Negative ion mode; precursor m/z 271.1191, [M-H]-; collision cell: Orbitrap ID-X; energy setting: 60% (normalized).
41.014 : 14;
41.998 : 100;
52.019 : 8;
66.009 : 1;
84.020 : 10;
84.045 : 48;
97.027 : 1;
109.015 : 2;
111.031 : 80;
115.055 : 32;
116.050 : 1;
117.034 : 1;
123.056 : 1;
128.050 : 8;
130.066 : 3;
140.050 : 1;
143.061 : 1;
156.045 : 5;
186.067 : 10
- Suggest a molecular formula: C14H16N4O2
- Major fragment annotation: 186.067 C10H8N3O-; 128.050 C9H6N-; 111.031 C3H3N4O-; 84.045 C4H6NO-; 84.020 C2H2N3O-; 52.019 C3H2N-; 41.998 CNO-
- Best-matching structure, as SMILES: C(Cc1ccccc1)(NC(=O)C1CC1)c1n[nH]c(=O)[nH]1
